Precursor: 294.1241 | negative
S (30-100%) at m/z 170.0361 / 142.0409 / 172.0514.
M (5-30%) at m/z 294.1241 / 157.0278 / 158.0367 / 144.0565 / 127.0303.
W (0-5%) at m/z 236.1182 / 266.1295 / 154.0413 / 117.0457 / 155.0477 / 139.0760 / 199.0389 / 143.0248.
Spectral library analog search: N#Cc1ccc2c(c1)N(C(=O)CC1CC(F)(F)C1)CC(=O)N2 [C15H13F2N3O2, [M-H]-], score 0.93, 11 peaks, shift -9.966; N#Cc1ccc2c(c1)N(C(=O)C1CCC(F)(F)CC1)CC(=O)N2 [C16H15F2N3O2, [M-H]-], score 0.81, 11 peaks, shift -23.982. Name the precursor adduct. [M-H]-. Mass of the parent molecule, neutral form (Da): 295.1321. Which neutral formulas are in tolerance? C17H17N3O2 (-2.4 ppm), C13H13N9 (+6.7 ppm), C15H22NO3P (-8.0 ppm); 22 CHNOPSFCl formulas within 10 ppm. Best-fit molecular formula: C17H17N3O2. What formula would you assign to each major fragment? 172.0514 C9H6N3O-; 170.0361 C9H4N3O-; 158.0367 C8H4N3O-; 144.0565 C8H6N3-; 142.0409 C8H4N3-. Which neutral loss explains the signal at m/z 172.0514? C8H10O. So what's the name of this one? 4-(2-{bicyclo[3.1.0]hexan-2-yl}acetyl)-2-oxo-1,2,3,4-tetrahydroquinoxaline-6-carbonitrile. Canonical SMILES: N#Cc1ccc2c(c1)N(C(=O)CC1CCC3CC13)CC(=O)N2. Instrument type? Bruker timsTOF Pro 2. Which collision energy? 40 eV. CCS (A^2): 170.7.
